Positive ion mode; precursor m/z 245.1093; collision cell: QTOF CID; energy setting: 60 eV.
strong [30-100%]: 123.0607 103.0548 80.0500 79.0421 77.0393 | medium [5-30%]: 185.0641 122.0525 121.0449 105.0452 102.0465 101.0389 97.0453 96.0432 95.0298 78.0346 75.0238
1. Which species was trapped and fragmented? [M+H]+
2. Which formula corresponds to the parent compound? C14H13FN2O
3. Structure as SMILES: Cc1cc(CNC(=O)c2ccncc2)ccc1F
4. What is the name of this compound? N-[(4-fluoro-3-methylphenyl)methyl]pyridine-4-carboxamide
